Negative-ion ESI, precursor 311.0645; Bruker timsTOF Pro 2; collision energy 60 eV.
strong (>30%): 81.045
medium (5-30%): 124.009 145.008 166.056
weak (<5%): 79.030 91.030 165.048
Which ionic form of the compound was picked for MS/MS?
[M-H]-
From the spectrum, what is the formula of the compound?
C12H16N4O2S2
Determine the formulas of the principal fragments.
166.056 C8H10N2S-, 145.008 C4H5N2O2S-, 124.009 C5H4N2S-, 81.045 C4H5N2-, 79.030 C4H3N2-
Tentative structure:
CC1CCc2nc(NS(=O)(=O)c3cnn(C)c3)sc2C1
